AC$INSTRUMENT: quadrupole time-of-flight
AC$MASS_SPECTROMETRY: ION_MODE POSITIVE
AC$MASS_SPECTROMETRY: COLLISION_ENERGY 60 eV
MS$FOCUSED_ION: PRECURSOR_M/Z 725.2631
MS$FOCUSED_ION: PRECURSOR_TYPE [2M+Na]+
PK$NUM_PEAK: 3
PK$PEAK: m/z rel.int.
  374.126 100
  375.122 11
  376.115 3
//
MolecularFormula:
C15H21N5O3S
From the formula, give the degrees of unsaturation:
8
